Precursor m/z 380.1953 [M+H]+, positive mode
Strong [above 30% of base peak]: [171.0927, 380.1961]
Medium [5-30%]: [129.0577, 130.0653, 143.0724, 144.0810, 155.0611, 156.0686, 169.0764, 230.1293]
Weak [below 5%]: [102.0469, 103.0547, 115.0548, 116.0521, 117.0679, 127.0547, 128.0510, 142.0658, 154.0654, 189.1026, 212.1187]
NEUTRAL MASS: 379.1871
FORMULA: C20H24F3N3O
FRAGMENTS: 169.0764 C11H9N2+, 156.0686 C10H8N2+, 129.0577 C9H7N+
SMILES: CN(C)c1cc(C(=O)N(C)C2CCCCC2C(F)(F)F)nc2ccccc12
INSTRUMENT: Bruker timsTOF Pro 2
COLLISION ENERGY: 20/40/60 eV combined
CCS: 189.0
